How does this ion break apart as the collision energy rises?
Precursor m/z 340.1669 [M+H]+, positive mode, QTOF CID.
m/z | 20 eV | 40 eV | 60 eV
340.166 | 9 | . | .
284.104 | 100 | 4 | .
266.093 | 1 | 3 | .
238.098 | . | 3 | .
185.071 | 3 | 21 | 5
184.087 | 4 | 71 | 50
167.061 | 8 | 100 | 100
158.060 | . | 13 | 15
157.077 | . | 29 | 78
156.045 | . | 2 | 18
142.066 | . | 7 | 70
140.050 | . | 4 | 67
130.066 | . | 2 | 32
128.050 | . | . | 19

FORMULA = C19H21N3O3
SMILES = CC(C)(C)OC(=O)CCc1nc(Cc2cccc3cccnc23)no1
